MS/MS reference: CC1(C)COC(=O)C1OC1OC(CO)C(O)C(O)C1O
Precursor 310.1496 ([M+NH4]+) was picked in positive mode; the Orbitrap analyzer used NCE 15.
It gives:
strong (>30%): 131.070 [C6H11O3+]
medium (5-30%): 85.028 [C4H5O2+] 145.050 [C6H9O4+] 163.060 [C6H11O5+] 293.123 [C12H21O8+]
weak (<5%): 127.039 [C6H7O3+]
